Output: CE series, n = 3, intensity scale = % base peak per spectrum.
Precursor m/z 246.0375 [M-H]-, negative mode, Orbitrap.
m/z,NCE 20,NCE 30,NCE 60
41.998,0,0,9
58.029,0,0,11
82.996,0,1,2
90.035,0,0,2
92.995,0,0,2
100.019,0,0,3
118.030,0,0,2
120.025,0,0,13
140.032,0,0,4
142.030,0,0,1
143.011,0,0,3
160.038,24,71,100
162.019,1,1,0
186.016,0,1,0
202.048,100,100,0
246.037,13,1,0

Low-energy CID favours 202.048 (C9H7F3NO-), whereas high-energy CID favours 160.038 (C7H5F3N-).
Fragments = 202.048 C9H7F3NO-, 160.038 C7H5F3N-, 58.029 C2H4NO-
Formula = C10H8F3NO3
Smiles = c1c(C(=O)O)cc(NC(C)=O)cc1C(F)(F)F
